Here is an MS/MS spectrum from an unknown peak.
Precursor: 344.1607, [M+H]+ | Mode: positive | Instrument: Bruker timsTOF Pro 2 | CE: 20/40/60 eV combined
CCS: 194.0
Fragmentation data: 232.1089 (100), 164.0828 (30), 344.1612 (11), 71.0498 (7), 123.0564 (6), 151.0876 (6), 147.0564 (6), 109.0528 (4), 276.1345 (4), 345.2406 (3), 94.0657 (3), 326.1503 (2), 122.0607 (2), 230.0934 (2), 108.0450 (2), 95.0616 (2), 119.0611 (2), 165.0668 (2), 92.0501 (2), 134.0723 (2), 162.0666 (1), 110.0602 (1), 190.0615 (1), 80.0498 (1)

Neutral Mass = 343.1532
Precursor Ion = C18H22N3O4+
Fragments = 232.1089 C12H14N3O2+; 164.0828 C8H10N3O+; 147.0564 C8H7N2O+; 123.0564 C6H7N2O+; 71.0498 C4H7O+
Formula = C18H21N3O4
Rdbe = 10
Groups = amide, benzene ring
Name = N-{4-[(5-cyclopropyl-1,2,4-oxadiazol-3-yl)methoxy]phenyl}-2-(oxolan-2-yl)acetamide
Smiles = c1cc(OCc2noc(C3CC3)n2)ccc1NC(=O)CC1CCCO1
